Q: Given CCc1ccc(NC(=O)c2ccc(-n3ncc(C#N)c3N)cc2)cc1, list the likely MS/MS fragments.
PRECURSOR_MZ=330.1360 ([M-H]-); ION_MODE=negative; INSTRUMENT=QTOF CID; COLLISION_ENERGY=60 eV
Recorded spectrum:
64.007   9 "C3N2-"; 90.011   100 "C4N3-"; 107.036   3 "C4H3N4-"; 116.038   8; 117.046   11
